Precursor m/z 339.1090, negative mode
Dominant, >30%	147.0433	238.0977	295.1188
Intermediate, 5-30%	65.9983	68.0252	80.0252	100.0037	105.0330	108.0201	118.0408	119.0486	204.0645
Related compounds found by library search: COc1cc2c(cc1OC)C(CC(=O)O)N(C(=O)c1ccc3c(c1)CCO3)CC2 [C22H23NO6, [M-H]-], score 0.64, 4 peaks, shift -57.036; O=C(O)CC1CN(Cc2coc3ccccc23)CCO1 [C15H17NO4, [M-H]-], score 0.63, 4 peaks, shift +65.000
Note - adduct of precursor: [M-H]-
Monoisotopic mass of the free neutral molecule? 340.1172
Formulas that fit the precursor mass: C16H20O8 (+1.3 ppm), C17H16N4O4 (-2.6 ppm), C10H21F4N2O4P (-3.6 ppm); 37 CHNOPSFCl formulas within 5 ppm
From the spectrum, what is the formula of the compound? C17H16N4O4
Formula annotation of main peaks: 295.1188 C16H15N4O2-, 238.0977 C14H12N3O-, 147.0433 C7H5N3O-
Losses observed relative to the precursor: CO2 (carbon dioxide) to 295.1188
Which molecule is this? Enarodustat
2D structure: O=C(O)CNC(=O)c1c(=O)cc(CCc2ccccc2)n2[nH]cnc12
Instrument: Orbitrap ID-X, MSn scans merged into one pseudo-MS2
CE: stepped or merged NCE 20/30/40/60
